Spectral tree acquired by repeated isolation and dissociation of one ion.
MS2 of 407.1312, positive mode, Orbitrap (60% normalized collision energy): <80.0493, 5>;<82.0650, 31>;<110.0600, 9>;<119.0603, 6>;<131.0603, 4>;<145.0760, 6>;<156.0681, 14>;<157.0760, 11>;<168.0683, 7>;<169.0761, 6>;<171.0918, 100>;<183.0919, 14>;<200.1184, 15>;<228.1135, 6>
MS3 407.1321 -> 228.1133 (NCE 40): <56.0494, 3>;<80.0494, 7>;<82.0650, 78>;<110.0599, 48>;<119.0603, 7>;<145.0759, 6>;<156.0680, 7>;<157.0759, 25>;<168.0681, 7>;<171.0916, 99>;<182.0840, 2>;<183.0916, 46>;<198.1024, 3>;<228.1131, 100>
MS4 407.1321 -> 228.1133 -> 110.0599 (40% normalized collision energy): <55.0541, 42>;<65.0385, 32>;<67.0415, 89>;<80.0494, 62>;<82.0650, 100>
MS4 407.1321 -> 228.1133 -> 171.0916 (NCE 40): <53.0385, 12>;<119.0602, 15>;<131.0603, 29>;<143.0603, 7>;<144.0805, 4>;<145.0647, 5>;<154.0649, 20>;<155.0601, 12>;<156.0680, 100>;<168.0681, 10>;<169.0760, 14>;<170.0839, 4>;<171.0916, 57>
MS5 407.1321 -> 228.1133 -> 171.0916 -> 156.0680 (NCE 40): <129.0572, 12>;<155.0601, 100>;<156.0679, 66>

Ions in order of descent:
C22H17F2N4O2+ -(C9H3F2NO)-> C13H14N3O+ -(C7H6N2)-> C6H8NO+
C22H17F2N4O2+ -(C9H3F2NO)-> C13H14N3O+ -(C2H3NO)-> C11H11N2+ -(CH3)-> C10H8N2+
Question: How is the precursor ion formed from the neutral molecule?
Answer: [M+H]+
Question: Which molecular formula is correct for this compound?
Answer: C22H16F2N4O2
Question: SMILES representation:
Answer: C#Cc1cc(F)c(NC(=O)C(=O)N2CC=C(c3c[nH]c4ncccc34)CC2)c(F)c1
